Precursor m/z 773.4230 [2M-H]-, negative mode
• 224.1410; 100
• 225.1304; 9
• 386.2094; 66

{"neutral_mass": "387.2158", "formula": "C21H29N3O4", "smiles": "Cc1ccc(C(CNC(=O)C2CCN(C(=O)N3CCCC3)CC2)C(=O)O)cc1", "name": "2-(4-methylphenyl)-3-{[1-(pyrrolidine-1-carbonyl)piperidin-4-yl]formamido}propanoic acid", "instrument": "Bruker timsTOF Pro 2", "collision_energy": "stepped 20/40/60 eV", "ccs": "281.1"}
